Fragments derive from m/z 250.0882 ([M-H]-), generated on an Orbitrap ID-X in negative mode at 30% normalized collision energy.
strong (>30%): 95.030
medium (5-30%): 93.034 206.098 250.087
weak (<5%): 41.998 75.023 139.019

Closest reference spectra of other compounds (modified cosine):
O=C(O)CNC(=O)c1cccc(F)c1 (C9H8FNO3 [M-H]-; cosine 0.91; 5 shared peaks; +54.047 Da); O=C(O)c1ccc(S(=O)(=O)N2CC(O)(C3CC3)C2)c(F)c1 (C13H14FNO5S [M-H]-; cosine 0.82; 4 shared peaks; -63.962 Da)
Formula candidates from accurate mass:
C9H13N7S (+0.6 ppm), C13H14FNO3 (-1.2 ppm), C16H13NO2 (+3.4 ppm), C6H11F2N7O2 (+5.0 ppm); 10 CHNOPSFCl formulas within 5 ppm
Best-fit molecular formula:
C13H14FNO3
Output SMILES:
Fc1ccccc1C(=O)N1CCCC(C(=O)O)C1
